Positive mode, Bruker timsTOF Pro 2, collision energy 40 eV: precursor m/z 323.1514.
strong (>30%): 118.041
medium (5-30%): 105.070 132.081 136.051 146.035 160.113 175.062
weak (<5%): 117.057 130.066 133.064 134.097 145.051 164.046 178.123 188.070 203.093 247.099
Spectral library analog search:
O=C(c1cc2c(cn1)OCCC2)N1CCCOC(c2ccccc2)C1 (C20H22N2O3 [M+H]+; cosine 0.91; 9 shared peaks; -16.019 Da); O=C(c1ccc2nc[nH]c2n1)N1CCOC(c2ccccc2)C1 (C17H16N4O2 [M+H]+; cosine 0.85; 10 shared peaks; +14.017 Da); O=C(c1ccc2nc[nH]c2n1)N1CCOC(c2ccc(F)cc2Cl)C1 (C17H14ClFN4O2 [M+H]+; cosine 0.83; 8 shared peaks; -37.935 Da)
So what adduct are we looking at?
[M+H]+
Which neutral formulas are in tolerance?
C18H18N4O2 (+3.6 ppm), C18H26OS2 (+5.0 ppm), C10H22N6O4S (+5.6 ppm), C15H19F5N2 (-8.4 ppm); 37 CHNOPSFCl formulas within 10 ppm
Which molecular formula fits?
C18H18N4O2
Which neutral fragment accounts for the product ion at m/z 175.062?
C10H12O
Functional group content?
amide; benzene ring; pyridine; imidazole
Can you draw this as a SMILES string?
O=C(c1ccc2nc[nH]c2n1)N1CCCOC(c2ccccc2)C1
